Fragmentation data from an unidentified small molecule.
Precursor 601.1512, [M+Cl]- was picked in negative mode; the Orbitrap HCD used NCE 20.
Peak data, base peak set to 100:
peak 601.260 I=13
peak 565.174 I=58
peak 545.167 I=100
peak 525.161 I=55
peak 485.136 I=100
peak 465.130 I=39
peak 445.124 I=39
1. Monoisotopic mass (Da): 566.1824
2. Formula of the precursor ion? C27H25ClF3N8OS-
3. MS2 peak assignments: 565.174 C27H24F3N8OS-, 545.167 C27H23F2N8OS-, 525.161 C27H22FN8OS-
4. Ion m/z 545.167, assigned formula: C27H23F2N8OS-
5. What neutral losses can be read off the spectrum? ClH (hydrogen chloride) to 565.174
6. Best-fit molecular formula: C27H25F3N8OS
7. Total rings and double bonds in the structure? 18
8. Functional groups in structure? phenol; tertiary amine; nitrile; benzene ring; indole; piperidine; thiophene
9. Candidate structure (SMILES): N#Cc1cc2cc(CN3CCC(Nc4ncnc5sc(CC(F)(F)F)cc45)CC3)c(O)cc2n1Cc1cn[nH]c1
